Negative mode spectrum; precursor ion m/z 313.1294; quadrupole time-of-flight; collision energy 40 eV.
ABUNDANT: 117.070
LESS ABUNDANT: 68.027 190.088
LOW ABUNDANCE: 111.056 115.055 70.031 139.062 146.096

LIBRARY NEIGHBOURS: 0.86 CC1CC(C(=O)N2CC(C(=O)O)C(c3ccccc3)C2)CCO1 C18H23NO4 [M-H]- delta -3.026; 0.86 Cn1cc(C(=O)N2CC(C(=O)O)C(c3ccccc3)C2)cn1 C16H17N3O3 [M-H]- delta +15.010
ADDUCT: [M-H]-
NEUTRAL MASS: 314.1379
FORMULA: C16H18N4O3
PRECURSOR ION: C16H17N4O3-
GROUPS: carboxylic acid; amide; benzene ring; pyrrolidine
NAME: rac-(3R,4S)-4-phenyl-1-[3-(1H-1,2,3-triazol-1-yl)propanoyl]pyrrolidine-3-carboxylic acid
SMILES: O=C(O)C1CN(C(=O)CCn2ccnn2)CC1c1ccccc1
